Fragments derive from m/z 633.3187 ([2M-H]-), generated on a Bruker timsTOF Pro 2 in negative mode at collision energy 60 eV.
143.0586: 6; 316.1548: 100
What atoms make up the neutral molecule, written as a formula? C18H23NO4
How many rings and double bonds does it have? 8
Which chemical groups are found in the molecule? carboxylic acid, amide, alcohol, benzene ring, piperidine
Which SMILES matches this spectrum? C1Cc2ccccc2C(C)(C(=O)N2CCC(O)(C(=O)O)CC2)C1
So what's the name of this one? 4-hydroxy-1-(1-methyl-1,2,3,4-tetrahydronaphthalene-1-carbonyl)piperidine-4-carboxylic acid
